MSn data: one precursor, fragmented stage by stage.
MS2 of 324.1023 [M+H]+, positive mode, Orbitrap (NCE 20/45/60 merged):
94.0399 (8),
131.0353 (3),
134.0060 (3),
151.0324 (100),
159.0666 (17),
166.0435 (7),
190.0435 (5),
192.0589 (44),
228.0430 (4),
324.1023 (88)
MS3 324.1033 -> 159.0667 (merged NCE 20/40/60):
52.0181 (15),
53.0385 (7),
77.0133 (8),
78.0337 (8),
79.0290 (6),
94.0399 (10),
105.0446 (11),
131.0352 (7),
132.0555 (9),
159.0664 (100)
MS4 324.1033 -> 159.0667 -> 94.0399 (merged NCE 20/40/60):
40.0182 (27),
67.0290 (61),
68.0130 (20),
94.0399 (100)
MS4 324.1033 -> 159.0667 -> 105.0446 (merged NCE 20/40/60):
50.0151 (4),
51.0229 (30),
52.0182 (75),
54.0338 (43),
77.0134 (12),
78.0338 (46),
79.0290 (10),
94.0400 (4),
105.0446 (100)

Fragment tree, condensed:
C15H14N7S+ -(C7H7N3S)-> C8H7N4+ -(C4H3N)-> C4H4N3+
C15H14N7S+ -(C7H7N3S)-> C8H7N4+ -(C2H2N2)-> C6H5N2+
Question: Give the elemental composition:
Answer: C15H13N7S
Question: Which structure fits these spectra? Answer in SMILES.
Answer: CN(c1ncnc2ccsc12)C1CN(c2nccnc2C#N)C1
